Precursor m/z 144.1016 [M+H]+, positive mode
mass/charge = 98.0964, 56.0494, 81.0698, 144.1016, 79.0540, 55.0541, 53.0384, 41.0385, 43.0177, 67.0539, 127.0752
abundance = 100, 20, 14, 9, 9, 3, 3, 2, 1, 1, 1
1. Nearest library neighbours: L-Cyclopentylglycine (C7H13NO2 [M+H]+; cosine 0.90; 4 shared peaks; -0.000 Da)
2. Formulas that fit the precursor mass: C7H13NO2 (-2.1 ppm)
3. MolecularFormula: C7H13NO2
4. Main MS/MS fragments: 98.0964 C6H12N+; 81.0698 C6H9+; 79.0540 C6H7+; 56.0494 C3H6N+
5. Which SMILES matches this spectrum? NC1(C(=O)O)CCCCC1
6. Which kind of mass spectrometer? Orbitrap ID-X, MSn scans merged into one pseudo-MS2
7. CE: NCE 20/30/40/60 merged
